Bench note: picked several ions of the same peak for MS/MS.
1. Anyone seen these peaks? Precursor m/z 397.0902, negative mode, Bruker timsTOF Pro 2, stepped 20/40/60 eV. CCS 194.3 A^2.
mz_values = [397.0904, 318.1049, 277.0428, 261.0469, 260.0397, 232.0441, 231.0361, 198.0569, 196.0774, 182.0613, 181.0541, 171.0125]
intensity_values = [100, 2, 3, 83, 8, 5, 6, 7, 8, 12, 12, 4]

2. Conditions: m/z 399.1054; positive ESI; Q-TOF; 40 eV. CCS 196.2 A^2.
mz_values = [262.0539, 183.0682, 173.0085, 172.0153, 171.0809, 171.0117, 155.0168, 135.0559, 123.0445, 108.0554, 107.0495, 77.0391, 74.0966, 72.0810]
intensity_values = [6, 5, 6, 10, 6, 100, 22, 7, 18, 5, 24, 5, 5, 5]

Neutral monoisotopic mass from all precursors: 398.0975 from 397.0902 as [M-H]-, 398.0981 from 399.1054 as [M+H]+.
{"formula": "C17H22N2O5S2", "fragments": "from the [M-H]- precursor, 260.0397 C13H10NO3S-, 232.0441 C12H10NO2S-, 171.0125 C7H7O3S-", "smiles": "CCN(CC)S(=O)(=O)c1ccc(NS(=O)(=O)c2ccc(OC)cc2)cc1", "name": "N,N-diethyl-4-(4-methoxybenzenesulfonamido)benzene-1-sulfonamide"}
